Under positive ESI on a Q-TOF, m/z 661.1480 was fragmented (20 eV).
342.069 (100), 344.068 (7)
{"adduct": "[2M+Na]+", "neutral_mass": "319.0791", "formula": "C15H14FN3O2S", "precursor_ion": "C30H28F2N6NaO4S2+"}
